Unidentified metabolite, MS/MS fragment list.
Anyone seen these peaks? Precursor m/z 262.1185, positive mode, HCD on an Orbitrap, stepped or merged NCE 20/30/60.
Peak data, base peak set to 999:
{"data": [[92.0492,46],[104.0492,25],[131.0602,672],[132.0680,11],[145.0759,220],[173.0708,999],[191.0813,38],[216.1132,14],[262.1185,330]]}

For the [M+H]+ case the neutral comes to 262.1185 - 1.0073 = 261.1112 Da.
9 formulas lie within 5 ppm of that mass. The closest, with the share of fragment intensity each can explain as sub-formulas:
C11H17F2N3S +0.4 ppm, 4%
C13H15N3O3 -0.5 ppm, 100%
C8H16ClN7O +2.8 ppm, 2%
C7H16N7O2P +3.5 ppm, 99%
Formula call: C13H15N3O3 | -0.5 ppm | RDBE 8
My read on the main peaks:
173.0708 C10H9N2O+, loss of C3H7NO2
145.0759 C9H9N2+, loss of C4H7NO3
131.0602 C8H7N2+, loss of C5H9NO3
Conclusion: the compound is CC(NC(=O)CCc1nc2ccccc2[nH]1)C(=O)O, formula C13H15N3O3.
